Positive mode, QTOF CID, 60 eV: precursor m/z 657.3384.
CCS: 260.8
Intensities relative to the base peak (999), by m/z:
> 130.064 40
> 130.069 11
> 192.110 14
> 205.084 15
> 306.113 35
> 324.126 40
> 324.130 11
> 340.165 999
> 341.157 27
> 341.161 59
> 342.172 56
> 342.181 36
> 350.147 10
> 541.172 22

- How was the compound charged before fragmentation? [2M+Na]+
- Molecular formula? C17H23N3O3
- Assign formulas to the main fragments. 130.064 C7H9NNa+
- Name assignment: 1-(cyclopent-3-ene-1-carbonyl)-4-(3-cyclopropyl-1,2,4-oxadiazol-5-yl)-4-methoxypiperidine
- Propose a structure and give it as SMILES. COC1(c2nc(C3CC3)no2)CCN(C(=O)C2CC=CC2)CC1
